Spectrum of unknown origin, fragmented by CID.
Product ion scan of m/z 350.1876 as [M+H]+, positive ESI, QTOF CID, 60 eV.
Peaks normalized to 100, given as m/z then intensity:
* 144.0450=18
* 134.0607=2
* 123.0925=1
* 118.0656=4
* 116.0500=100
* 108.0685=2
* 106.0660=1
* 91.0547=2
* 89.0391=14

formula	C21H23N3O2
smiles	Cc1ccc(NC(=O)c2cccc3cc[nH]c23)cc1NC(=O)C(C)(C)C
